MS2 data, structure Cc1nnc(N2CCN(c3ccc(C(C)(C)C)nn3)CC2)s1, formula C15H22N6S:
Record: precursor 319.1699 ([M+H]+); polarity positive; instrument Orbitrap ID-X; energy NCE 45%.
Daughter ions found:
msms = [
    (178.1340,100),
    (204.1498,39),
    (142.0433,18),
    (163.1105,15),
    (180.9841,11),
    (319.1710,8)
]
